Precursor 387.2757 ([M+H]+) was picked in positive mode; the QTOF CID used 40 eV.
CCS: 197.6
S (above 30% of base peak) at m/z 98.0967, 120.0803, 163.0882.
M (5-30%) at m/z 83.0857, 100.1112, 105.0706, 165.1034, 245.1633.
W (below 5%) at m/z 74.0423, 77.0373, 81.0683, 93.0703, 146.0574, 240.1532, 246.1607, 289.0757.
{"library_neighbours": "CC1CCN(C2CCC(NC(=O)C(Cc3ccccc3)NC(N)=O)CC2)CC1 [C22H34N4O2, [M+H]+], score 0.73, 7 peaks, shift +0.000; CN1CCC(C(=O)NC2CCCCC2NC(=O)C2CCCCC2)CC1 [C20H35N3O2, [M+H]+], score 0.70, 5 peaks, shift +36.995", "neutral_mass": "386.2682", "candidate_formulas": "C14H36ClFN8O (-0.1 ppm), C13H36FN8O2P (+0.4 ppm), C22H34N4O2 (+0.6 ppm), C12H32F2N10O2 (+1.7 ppm), C18H30N10 (+7.6 ppm); 26 CHNOPSFCl formulas within 10 ppm", "formula": "C22H34N4O2", "fragments": "165.1034 C9H13N2O+, 163.0882 C9H11N2O+, 120.0803 C8H10N+, 100.1112 C6H14N+, 98.0967 C6H12N+", "smiles": "O=C(NCc1cccc(CNC(=O)NC2CCCCC2)c1)NC1CCCCC1"}
